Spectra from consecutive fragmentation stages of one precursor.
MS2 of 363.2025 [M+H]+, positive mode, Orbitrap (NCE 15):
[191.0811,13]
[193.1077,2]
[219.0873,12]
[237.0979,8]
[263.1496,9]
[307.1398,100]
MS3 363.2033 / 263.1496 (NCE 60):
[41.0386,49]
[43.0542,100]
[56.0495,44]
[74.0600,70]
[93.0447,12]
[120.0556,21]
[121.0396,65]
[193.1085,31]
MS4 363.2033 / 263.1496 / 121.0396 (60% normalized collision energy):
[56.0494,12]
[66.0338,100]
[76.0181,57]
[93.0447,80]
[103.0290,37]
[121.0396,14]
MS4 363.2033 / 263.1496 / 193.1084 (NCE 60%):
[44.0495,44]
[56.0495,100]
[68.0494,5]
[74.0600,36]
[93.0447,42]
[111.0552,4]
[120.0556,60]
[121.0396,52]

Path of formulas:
C18H27N4O4+, minus C5H8O2 gives C13H19N4O2+, minus C7H14N2O gives C6H5N2O+
C18H27N4O4+, minus C5H8O2 gives C13H19N4O2+, minus C4H6O gives C9H13N4O+
Question: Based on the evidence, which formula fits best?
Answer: C18H26N4O4
Question: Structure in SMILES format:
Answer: CC(C)C(=O)Nc1ncccc1C(=O)NC1CN(C(=O)OC(C)(C)C)C1
